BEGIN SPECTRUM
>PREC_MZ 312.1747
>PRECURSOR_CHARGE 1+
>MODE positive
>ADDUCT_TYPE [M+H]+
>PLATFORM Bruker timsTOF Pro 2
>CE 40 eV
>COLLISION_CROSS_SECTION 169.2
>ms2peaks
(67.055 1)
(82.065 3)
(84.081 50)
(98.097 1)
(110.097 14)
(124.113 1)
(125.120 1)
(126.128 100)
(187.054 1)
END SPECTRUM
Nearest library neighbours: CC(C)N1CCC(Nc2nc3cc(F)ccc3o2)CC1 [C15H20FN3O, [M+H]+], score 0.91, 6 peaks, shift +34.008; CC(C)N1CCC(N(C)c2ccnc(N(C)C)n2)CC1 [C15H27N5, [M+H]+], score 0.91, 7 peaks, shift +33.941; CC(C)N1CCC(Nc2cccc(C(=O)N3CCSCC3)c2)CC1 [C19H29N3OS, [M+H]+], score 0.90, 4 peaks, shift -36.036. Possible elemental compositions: C15H25N3O2S (+2.2 ppm), C12H24ClF2N5 (-4.5 ppm), C12H29N3O2S2 (-8.7 ppm); 24 CHNOPSFCl formulas within 10 ppm. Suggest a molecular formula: C15H25N3O2S. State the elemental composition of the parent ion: C15H26N3O2S+. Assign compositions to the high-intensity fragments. 126.128 C8H16N+; 110.097 C7H12N+; 84.081 C5H10N+. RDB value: 5. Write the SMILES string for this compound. Cc1ccncc1S(=O)(=O)N(C)C1CCN(C(C)C)CC1.
